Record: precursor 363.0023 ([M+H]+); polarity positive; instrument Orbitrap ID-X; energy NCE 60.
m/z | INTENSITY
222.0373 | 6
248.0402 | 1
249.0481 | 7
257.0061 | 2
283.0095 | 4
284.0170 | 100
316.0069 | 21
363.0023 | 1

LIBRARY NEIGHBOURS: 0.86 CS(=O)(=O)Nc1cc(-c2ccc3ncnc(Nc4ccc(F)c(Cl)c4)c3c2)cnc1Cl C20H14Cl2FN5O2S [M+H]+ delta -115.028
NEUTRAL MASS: 361.9950
FORMULA: C16H11ClN2O2S2
SMILES: CS(=O)(=O)c1ccc2c(c1)sc1nc(-c3ccc(Cl)cc3)cn12
